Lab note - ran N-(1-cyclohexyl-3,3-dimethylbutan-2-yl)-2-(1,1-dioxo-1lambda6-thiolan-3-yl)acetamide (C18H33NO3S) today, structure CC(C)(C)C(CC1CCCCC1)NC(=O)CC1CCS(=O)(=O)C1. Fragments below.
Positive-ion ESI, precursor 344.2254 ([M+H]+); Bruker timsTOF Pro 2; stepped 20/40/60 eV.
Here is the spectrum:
strong (>30%): 344.2255 [C18H34NO3S+] 178.0534 [C6H12NO3S+] 161.0271 [C6H9O3S+] 97.1014 [C7H13+]
medium (5-30%): 133.0322 [C5H9O2S+] 111.1172 [C8H15+] 85.1011 [C6H13+] 83.0851 [C6H11+] 69.0698 [C5H9+]
weak (<5%): 180.0487 163.0234 71.0853 [C5H11+]
